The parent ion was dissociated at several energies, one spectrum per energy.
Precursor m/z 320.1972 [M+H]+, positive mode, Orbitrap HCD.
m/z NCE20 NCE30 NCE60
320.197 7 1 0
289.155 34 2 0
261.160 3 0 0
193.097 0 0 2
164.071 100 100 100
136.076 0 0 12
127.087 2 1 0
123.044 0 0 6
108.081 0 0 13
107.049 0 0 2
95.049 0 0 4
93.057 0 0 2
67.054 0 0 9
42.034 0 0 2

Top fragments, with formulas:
289.155 C16H21N2O3+; 164.071 C9H10NO2+; 136.076 C8H10NO+; 108.081 C7H10N+
What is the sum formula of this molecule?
C17H25N3O3
Exam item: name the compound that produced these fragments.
2-[N-(cyclobutylmethyl)-1-(5-ethyl-1-methyl-6-oxo-1,6-dihydropyridin-3-yl)formamido]-N-methylacetamide
Structural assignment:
CCc1cc(C(=O)N(CC(=O)NC)CC2CCC2)cn(C)c1=O
